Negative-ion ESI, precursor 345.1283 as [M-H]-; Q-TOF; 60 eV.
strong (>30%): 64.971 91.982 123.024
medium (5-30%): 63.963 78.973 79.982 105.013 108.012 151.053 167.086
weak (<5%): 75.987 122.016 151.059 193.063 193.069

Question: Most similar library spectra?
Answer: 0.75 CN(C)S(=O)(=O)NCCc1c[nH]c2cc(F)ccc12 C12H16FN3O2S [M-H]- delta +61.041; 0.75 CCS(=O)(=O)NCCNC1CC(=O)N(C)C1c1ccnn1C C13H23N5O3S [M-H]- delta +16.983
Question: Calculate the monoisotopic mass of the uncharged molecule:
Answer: 346.1351
Question: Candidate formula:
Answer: C18H22N2O3S
Question: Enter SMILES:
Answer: CCS(=O)(=O)NCCNC(=O)Cc1ccc(-c2ccccc2)cc1
